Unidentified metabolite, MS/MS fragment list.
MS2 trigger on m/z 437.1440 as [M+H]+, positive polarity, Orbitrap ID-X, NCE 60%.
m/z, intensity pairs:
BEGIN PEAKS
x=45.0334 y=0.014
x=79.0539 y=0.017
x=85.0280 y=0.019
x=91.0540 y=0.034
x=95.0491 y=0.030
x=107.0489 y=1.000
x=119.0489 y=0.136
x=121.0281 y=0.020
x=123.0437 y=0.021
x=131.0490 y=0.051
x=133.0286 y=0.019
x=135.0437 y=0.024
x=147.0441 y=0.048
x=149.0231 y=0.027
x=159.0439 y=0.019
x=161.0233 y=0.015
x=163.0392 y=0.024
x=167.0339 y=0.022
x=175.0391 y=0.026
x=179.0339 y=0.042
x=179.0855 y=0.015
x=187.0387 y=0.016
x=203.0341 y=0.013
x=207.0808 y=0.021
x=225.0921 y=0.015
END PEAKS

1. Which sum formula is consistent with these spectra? C21H24O10
2. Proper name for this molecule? Coatlin A
3. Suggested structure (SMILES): c1(O)c(C(=O)C(O)Cc2ccc(O)cc2)ccc(O)c1C1OC(CO)C(O)C(O)C1O
